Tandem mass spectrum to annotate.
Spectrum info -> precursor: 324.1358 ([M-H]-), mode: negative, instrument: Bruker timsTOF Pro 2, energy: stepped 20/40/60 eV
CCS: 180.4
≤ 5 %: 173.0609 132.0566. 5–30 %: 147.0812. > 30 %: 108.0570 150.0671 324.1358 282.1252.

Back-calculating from [M-H]-, 324.1358 + 1.0073 yields a neutral mass of 325.1431 Da.
Elemental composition C18H19N3O3 (+1.3 ppm, RDBE 11), picked from 38 formulas within 10 ppm.
Peak-by-peak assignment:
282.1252 C16H16N3O2-, loss of ketene (C2H2O)
173.0609 C11H9O2-, loss of C7H9N3O
150.0671 C7H8N3O-, loss of C11H10O2
147.0812 C10H11O-, loss of C8H7N3O2
132.0566 C7H6N3-, loss of C11H12O3
108.0570 C5H6N3-, loss of C13H12O3
Bond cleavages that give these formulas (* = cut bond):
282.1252 *Nc1cccnc1NC(=O)CC1CCOc2ccccc21
173.0609 *C(=O)CC1CCOc2ccccc21
150.0671 *Nc1ncccc1NC(C)=O
147.0812 *CC1CCOc2ccccc21
The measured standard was 2-(3,4-dihydro-2H-1-benzopyran-4-yl)-N-(3-acetamidopyridin-2-yl)acetamide (C18H19N3O3), SMILES CC(=O)Nc1cccnc1NC(=O)CC1CCOc2ccccc21.
